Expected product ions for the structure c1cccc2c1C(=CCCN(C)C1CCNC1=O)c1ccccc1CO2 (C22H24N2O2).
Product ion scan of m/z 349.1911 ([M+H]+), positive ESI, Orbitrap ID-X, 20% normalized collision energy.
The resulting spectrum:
strong (>30%): 107.0489 [C7H7O+] 235.1117 [C17H15O+] 349.1905 [C22H25N2O2+]
medium (5-30%): 91.0540 [C7H7+] 117.0697 [C9H9+] 127.0863 [C6H11N2O+] 292.1697 [C20H22NO+]
weak (<5%): 141.0698 [C11H9+]
